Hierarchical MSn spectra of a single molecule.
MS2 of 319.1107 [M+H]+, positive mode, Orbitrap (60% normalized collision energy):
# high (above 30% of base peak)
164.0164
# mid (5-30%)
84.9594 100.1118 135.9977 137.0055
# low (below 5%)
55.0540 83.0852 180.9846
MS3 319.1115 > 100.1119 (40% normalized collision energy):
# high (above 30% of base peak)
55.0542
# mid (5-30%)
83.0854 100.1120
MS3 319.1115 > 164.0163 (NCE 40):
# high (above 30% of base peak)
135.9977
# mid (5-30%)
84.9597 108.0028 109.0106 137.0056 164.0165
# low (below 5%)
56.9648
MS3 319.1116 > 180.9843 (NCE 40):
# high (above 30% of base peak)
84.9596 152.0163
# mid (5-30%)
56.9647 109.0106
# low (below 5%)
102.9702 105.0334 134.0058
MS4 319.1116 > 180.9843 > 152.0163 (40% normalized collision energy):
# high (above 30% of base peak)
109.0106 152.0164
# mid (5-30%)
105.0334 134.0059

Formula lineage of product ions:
C16H19N2O3S+ -(C10H5NO3S)-> C6H14N+
C16H19N2O3S+ -(C8H13NO2)-> C8H6NOS+
{"formula": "C16H18N2O3S", "smiles": "CC1CCCCN1C(=O)Cn1c(=O)sc2ccccc2c1=O"}
